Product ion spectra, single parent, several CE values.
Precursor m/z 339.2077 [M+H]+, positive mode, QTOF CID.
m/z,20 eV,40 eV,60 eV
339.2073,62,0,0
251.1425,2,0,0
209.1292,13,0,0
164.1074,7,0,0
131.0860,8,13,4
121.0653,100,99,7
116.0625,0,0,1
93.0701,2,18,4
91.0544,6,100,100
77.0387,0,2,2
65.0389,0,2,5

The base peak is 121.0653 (C8H9O+) when the collision energy is low and 91.0544 (C7H7+) when it is high.
fragments: 209.1292 C11H17N2O2+; 131.0860 C10H11+; 121.0653 C8H9O+; 93.0701 C7H9+; 91.0544 C7H7+
formula: C21H26N2O2
smiles: COc1ccccc1CN(C)CC(=O)NC1CCCc2ccccc21
